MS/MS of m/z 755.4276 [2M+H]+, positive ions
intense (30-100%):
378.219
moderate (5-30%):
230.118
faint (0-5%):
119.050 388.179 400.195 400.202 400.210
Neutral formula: C23H27N3O2. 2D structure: Cc1ccc(C(=O)N2CCCC(C(=O)N3CCCC3c3ccncc3)C2)cc1. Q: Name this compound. 4-{1-[1-(4-methylbenzoyl)piperidine-3-carbonyl]pyrrolidin-2-yl}pyridine. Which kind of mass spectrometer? Bruker timsTOF Pro 2. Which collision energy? 40 eV. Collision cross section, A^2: 273.2.
